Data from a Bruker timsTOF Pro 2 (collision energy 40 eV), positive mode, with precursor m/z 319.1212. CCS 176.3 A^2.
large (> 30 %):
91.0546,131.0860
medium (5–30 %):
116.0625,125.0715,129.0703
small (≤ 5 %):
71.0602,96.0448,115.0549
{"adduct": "[M+H]+", "formula": "C17H19ClN2O2", "precursor_ion": "C17H20ClN2O2+", "name": "2-(5-chloro-3-methyl-1,2-oxazol-4-yl)-N-methyl-N-(1,2,3,4-tetrahydronaphthalen-2-yl)acetamide", "smiles": "Cc1noc(Cl)c1CC(=O)N(C)C1CCc2ccccc2C1"}
